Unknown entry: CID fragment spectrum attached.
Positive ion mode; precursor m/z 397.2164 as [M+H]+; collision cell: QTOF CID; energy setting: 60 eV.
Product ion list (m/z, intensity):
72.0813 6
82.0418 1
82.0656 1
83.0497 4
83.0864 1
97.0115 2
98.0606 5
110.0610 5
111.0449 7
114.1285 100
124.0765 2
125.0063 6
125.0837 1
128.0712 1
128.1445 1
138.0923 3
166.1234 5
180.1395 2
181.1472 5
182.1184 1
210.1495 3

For [M+H]+ the neutral molecule weighs 397.2164 - 1.0073 = 396.2091.
Candidate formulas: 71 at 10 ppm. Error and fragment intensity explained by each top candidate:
C20H30ClFN4O -0.2 ppm, 100%
C15H27F3N6O3 -1.4 ppm, 100%
C18H26F2N6O2 +1.5 ppm, 100%
C20H32N2O4S +2.1 ppm, 100%
C17H30F2N2O6 +4.9 ppm, 100%
No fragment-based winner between C20H32N2O4S and C15H27F3N6O3; C20H32N2O4S is assigned (+2.1 ppm, RDBE 6).
Can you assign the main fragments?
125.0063 C6H5OS+, loss of C14H28N2O3
114.1285 C7H16N+, loss of C13H17NO4S
111.0449 C6H7O2+, loss of C14H26N2O2S
98.0606 C5H8NO+, loss of C15H25NO3S
72.0813 C4H10N+, loss of C16H23NO4S
Matched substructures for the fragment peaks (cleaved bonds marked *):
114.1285 *C(CC(C)C)N(C)C
111.0449 *C(=O)C1(*)CCOCC1
Structure: CC(C)CC(CNC(=O)C1(S(=O)(=O)c2ccccc2)CCOCC1)N(C)C (C20H32N2O4S).
